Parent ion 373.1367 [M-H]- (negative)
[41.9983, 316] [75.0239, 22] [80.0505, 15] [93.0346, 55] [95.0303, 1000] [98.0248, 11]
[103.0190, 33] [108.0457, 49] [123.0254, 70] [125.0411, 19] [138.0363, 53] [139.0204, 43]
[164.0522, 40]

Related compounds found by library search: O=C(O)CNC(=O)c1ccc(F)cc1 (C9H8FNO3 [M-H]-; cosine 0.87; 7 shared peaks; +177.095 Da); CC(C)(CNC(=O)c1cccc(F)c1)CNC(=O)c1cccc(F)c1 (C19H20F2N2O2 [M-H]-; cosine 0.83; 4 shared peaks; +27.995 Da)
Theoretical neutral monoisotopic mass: 374.1442
Determine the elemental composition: C20H20F2N2O3
Fragment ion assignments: 164.0522 C9H7FNO-, 138.0363 C7H5FNO-, 123.0254 C7H4FO-, 108.0457 C6H6NO-, 103.0190 C7H3O-, 95.0303 C6H4F-, 93.0346 C6H5O-, 41.9983 CNO-
What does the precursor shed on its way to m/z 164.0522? C11H12FNO2
Which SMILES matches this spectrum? O=C(NOCc1ccc(F)cc1)C1CCCN(C(=O)c2ccc(F)cc2)C1
Instrument: Orbitrap ID-X
Which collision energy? NCE 60
